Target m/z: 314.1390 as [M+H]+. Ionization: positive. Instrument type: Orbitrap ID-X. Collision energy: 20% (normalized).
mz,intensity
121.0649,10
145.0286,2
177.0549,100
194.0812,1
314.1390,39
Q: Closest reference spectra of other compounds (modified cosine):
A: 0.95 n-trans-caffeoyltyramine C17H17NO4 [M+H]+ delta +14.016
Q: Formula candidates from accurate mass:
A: C18H19NO4 (+1.0 ppm), C11H19N7O2S (-1.2 ppm), C13H22F3NO2S (-2.0 ppm), C12H25Cl2N3O2 (-2.1 ppm), C19H15N5 (-3.3 ppm); 16 CHNOPSFCl formulas within 5 ppm
Q: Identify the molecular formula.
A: C18H19NO4
Q: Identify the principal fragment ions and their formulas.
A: 177.0549 C10H9O3+, 121.0649 C8H9O+
Q: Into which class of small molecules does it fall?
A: Methoxyphenols
Q: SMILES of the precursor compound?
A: COc1cc(C=CC(=O)NCCc2ccc(O)cc2)ccc1O
Q: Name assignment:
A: N-trans-Feruloyltyramine
Q: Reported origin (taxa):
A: Piper nigrum, Tinospora crispa, Capsicum annuum, Tribulus terrestris and 67 more
